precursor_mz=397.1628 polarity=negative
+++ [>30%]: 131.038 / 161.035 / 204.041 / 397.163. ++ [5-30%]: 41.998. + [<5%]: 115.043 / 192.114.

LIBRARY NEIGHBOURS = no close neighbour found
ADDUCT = [M-H]-
FORMULA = C19H22N6O4
PRECURSOR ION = C19H21N6O4-
FRAGMENTS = 204.041 C9H6N3O3-; 161.035 C8H5N2O2-; 131.038 C8H5NO-; 41.998 CNO-
SMILES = Cc1[nH]ncc1CCCNC(=O)CCNC(=O)c1cc2cccc([N+](=O)[O-])c2[nH]1
INSTRUMENT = Orbitrap ID-X
COLLISION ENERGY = stepped or merged NCE 20/30/45/60
